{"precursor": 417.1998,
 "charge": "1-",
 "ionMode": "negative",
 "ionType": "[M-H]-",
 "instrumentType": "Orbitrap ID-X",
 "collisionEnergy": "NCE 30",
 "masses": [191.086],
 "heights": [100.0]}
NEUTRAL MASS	418.2072
FORMULA	C18H34N4O3S2
FRAGMENTS	191.086 C7H15N2O2S-
SMILES	CS(=O)(=O)NCC1CCCCN1C(=O)NCC1(N2CCSCC2)CCCC1
